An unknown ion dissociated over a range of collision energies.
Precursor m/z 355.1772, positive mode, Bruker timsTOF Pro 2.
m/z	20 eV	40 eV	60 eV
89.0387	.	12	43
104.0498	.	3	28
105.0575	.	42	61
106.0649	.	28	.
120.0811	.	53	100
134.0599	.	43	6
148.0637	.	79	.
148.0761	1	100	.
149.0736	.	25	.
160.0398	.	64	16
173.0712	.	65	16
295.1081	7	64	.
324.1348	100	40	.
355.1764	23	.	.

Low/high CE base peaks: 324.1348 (C18H18N3O3+) / 120.0811 (C8H10N+).
- What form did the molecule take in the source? [M+H]+
- Composition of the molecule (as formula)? C19H22N4O3
- Elucidated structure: CNC(=O)c1ccc(CNC(=O)NCc2ccc(C(=O)NC)cc2)cc1
- Which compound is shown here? N-methyl-4-{[({[4-(methylcarbamoyl)phenyl]methyl}carbamoyl)amino]methyl}benzamide
